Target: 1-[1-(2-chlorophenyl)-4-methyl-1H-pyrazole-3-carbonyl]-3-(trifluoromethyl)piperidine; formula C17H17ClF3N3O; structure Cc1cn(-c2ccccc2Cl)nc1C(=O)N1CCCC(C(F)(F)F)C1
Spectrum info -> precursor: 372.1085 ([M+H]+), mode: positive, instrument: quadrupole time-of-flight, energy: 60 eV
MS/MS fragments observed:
below 5%:
176.014,157.053,150.011,139.009,130.065
5-30%:
184.064,164.027,162.011,151.019,138.011,129.056,128.051,111.000
above 30% of base peak:
219.033 [C11H8ClN2O+],155.061
